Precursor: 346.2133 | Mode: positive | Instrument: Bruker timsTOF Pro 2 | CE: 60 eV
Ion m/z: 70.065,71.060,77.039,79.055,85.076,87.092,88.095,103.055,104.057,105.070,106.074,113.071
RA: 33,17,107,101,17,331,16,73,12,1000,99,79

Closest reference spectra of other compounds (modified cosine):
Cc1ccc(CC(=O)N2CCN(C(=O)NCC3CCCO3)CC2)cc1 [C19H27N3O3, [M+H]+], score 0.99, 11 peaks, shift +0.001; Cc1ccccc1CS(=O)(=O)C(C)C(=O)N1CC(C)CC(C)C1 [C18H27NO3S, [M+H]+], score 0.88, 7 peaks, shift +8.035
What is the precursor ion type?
[M+H]+
Which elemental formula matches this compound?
C19H27N3O3
Precursor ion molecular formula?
C19H28N3O3+
Contained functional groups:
amide, urea, benzene ring, piperazine
2D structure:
Cc1ccccc1CC(=O)N1CCN(C(=O)NCC2CCCO2)CC1
